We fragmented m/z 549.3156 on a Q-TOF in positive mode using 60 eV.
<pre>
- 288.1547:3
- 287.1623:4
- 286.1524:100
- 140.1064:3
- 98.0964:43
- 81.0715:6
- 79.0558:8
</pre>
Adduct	[2M+Na]+
Formula	C14H21N3O2
Fragments	286.1524 C14H21N3NaO2+, 140.1064 C8H14NO+, 98.0964 C6H12N+, 81.0715 C6H9+, 79.0558 C6H7+
Rdbe	6
Smiles	CC1CC1c1nc(C2(NC(C)=O)CCCCC2)no1
